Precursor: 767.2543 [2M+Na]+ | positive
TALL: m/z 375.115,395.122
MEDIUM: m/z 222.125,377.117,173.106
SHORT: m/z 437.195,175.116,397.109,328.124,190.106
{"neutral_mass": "372.1319", "formula": "C17H22F2N2O3S", "smiles": "CCCCn1c(S(=O)(=O)Cc2cccc(OC(F)F)c2)nc(C)c1C", "instrument": "Bruker timsTOF Pro 2", "collision_energy": "60 eV", "ccs": "262.1"}
